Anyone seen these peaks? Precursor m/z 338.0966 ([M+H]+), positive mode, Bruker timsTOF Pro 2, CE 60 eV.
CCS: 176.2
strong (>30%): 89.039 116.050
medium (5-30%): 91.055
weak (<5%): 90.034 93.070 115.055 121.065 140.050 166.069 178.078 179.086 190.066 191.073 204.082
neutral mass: 337.0885
candidate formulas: C14H18ClF2NO4 (+0.2 ppm), C18H15N3O2S (+2.4 ppm), C23H12FNO (-2.9 ppm), C10H16F5N3O2S (+2.9 ppm), C15H17Cl2N5 (+9.6 ppm); 86 CHNOPSFCl formulas within 10 ppm
formula: C18H15N3O2S
fragments: 121.065 C8H9O+, 116.050 C8H6N+, 91.055 C7H7+, 89.039 C7H5+
diagnostic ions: 91.055 = benzyl/tropylium
groups: methoxy; nitrile; thioether; benzene ring
smiles: c1ccc(CSc2nnc(Cc3ccccc3OC)o2)cc1C#N
